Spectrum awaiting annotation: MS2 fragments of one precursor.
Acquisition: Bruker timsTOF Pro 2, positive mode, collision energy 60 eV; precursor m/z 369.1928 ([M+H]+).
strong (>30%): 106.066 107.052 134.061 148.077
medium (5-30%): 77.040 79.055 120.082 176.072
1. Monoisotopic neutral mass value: 368.1848
2. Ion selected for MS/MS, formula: C20H25N4O3+
3. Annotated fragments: 176.072 C10H10NO2+, 148.077 C9H10NO+, 134.061 C8H8NO+, 106.066 C7H8N+, 77.040 C6H5+
4. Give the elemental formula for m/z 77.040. C6H5+
5. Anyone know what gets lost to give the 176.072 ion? C10H15N3O
6. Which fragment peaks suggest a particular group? 77.040 = phenyl
7. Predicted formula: C20H24N4O3
8. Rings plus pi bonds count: 11
9. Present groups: amide; benzene ring; pyridine; morpholine
10. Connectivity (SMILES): n1c(CNC(=O)c2cccc(NC(C)=O)c2C)cccc1N1CCOCC1
